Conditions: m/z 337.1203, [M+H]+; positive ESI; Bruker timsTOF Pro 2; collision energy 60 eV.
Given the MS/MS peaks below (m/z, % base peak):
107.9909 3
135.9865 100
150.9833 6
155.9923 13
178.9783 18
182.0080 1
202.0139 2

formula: C14H19F3N2O2S
smiles: CCC1CN(CCNC(=O)c2cscc2C(F)(F)F)CCO1
